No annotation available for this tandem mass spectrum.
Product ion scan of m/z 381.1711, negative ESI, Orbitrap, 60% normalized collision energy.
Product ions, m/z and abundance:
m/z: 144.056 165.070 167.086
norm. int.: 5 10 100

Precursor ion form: [M-H]-. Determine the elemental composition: C24H22N4O. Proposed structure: O=C(NCCn1cc(-c2cccnc2)cn1)C(c1ccccc1)c1ccccc1.
